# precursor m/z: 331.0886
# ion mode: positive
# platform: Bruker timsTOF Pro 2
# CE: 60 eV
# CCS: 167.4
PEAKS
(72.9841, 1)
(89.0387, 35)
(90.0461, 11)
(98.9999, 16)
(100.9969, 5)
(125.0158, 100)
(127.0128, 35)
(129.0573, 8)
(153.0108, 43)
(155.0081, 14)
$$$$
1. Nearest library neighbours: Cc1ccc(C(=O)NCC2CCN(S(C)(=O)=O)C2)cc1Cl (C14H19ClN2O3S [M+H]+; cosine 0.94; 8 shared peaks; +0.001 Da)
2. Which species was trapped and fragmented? [M+H]+
3. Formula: C14H19ClN2O3S
4. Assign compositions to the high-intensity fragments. 153.0108 C8H6ClO+, 125.0158 C7H6Cl+, 90.0461 C7H6+, 89.0387 C7H5+
5. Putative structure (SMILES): Cc1ccc(C(=O)N(CCNS(C)(=O)=O)C2CC2)c(Cl)c1
6. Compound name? 2-chloro-N-cyclopropyl-N-(2-methanesulfonamidoethyl)-4-methylbenzamide
